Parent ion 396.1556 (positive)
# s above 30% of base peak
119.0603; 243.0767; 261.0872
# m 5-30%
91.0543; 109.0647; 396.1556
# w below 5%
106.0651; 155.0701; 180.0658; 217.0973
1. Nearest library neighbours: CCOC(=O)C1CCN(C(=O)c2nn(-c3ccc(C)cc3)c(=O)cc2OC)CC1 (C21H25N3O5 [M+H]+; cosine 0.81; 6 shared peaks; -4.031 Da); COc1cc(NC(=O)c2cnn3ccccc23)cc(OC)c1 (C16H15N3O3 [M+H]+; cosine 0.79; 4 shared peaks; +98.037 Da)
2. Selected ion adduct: [M+H]+
3. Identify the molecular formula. C21H21N3O5
4. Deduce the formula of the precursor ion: C21H22N3O5+
5. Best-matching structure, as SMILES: COc1cc(NC(=O)c2nn(-c3ccc(C)cc3)c(=O)cc2OC)cc(OC)c1
6. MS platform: Orbitrap ID-X
7. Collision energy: NCE 30%
